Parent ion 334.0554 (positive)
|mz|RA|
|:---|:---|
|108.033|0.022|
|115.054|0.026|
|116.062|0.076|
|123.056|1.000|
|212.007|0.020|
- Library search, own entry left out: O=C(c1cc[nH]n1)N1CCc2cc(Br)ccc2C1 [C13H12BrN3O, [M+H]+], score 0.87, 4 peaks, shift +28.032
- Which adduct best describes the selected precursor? [M+H]+
- what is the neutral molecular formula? C15H16BrN3O
- Key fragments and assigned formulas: 123.056 C6H7N2O+; 116.062 C9H8+
- Structure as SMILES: CCc1cc(C(=O)NC2CC2c2cccc(Br)c2)[nH]n1
- Instrument: Bruker timsTOF Pro 2
- Collision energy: stepped 20/40/60 eV
- Collision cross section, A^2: 166.7
